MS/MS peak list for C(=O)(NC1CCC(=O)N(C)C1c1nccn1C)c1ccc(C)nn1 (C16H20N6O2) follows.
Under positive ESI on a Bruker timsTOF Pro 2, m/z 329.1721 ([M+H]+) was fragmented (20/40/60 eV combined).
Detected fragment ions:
+++ [30-100%]	204.0771, 329.1726, 176.0823, 162.0668, 311.1618
++ [5-30%]	192.1139, 83.0607, 235.1197
CCS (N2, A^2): 179.8
